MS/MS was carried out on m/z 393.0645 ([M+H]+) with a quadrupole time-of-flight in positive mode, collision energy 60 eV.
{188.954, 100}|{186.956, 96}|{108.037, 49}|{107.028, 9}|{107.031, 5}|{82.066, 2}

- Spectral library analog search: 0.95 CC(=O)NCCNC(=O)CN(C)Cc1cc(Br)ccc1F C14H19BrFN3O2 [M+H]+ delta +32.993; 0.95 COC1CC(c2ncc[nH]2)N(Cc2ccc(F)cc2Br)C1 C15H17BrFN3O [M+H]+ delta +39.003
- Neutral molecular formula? C15H22BrFN2O2S
- Annotation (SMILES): CCCS(=O)(=O)NC1CCN(Cc2ccc(F)c(Br)c2)CC1
